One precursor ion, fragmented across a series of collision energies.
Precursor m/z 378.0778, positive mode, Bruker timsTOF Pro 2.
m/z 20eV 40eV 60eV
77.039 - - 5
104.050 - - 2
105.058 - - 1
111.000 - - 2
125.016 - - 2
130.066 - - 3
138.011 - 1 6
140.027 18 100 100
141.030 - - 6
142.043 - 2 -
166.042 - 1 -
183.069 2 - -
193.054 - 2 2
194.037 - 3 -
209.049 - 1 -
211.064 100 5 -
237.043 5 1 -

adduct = [M+H]+
formula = C18H17Cl2N3O2
smiles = Cc1ccc(Cl)cc1NC(=O)NC1CCN(c2ccccc2Cl)C1=O
